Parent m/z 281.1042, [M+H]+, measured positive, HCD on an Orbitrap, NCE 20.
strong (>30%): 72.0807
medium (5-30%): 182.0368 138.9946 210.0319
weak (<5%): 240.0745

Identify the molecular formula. C14H17ClN2O2. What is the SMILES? O=C(NC(C)C(=O)N1CCCC1)c1ccc(Cl)cc1.
